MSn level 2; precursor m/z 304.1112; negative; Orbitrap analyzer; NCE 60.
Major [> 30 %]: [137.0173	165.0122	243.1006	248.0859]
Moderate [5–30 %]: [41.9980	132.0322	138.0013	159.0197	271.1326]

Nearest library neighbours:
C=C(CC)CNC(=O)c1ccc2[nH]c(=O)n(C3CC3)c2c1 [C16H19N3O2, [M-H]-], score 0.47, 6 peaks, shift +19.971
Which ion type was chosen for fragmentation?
[M-H]-
What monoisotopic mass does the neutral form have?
305.1198
Possible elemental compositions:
C12H17F2N3O4 (-0.8 ppm), C16H20NO3P (+1.3 ppm), C15H19N3O2S (-4.3 ppm); 19 CHNOPSFCl formulas within 5 ppm
Identify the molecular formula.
C15H19N3O2S
Fingerprint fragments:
41.9980 = cyanate
Proposed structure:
CCC1(CNC(=O)c2cnc3c(c2)NC(=O)CS3)CCC1
